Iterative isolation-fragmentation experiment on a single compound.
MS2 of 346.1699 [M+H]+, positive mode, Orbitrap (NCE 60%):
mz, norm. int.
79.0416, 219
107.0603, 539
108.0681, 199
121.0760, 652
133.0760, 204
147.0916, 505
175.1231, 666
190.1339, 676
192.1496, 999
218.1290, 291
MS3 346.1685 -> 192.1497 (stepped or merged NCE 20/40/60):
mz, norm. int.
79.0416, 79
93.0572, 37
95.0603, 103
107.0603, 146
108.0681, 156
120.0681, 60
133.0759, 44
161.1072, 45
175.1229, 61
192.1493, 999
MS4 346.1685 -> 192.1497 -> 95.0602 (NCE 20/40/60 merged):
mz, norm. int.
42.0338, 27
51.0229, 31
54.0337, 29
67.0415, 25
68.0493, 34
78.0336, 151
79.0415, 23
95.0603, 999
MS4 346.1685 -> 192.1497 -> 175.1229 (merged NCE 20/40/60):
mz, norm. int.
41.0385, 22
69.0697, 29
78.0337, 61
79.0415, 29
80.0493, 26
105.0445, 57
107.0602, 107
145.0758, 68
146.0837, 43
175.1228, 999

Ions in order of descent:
C17H24N5OS+ -(C6H6N2OS)-> C11H18N3+ -(C6H11N)-> C5H7N2+
C17H24N5OS+ -(C6H6N2OS)-> C11H18N3+ -(H3N)-> C11H15N2+
Formula: C17H23N5OS
Smiles: CCCc1nnsc1C(=O)NCC1CCN(c2ccncc2)CC1
